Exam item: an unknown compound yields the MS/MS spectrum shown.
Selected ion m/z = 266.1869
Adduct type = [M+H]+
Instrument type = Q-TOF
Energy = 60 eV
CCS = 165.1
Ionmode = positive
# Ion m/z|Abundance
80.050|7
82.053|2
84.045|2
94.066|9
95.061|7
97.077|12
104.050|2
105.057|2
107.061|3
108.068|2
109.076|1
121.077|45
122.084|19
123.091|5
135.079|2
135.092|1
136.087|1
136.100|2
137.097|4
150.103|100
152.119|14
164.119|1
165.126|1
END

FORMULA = C14H23N3O2
SMILES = CCc1nc(C)cc(N(C)CC2(O)CCOCC2)n1
NAME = 4-{[(2-ethyl-6-methylpyrimidin-4-yl)(methyl)amino]methyl}oxan-4-ol
